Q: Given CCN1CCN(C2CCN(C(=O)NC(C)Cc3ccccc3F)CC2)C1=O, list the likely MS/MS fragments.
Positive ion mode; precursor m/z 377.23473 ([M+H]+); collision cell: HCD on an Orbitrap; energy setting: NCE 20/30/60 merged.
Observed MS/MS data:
55.05402 8
56.04925 10
67.05398 7
80.04921 4
82.06482 4
84.08051 29
115.08637 57
133.07600 5
153.10218 62
155.07292 10
161.07092 15
181.13359 5
184.11200 17
187.08655 6
196.10816 12
198.16009 51
210.12761 8
224.13947 100
332.17584 6
377.23461 14
